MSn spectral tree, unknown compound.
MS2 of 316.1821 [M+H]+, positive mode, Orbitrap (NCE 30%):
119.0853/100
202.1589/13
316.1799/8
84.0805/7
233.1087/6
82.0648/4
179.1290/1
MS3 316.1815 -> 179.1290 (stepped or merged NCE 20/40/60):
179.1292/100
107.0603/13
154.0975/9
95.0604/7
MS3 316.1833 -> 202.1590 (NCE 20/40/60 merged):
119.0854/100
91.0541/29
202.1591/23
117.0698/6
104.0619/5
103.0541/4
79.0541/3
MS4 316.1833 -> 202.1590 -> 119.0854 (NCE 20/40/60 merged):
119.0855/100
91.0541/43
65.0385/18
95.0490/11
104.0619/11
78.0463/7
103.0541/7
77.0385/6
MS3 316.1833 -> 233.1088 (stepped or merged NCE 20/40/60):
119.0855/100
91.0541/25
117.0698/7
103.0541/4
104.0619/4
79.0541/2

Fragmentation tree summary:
C18H23FN3O+ -(C4H3FN2O)-> C14H20N+ -(C5H9N)-> C9H11+
What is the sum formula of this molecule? C18H22FN3O
Deduced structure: Cc1ccc(C)c(CN2CCC(Oc3ncc(F)cn3)CC2)c1
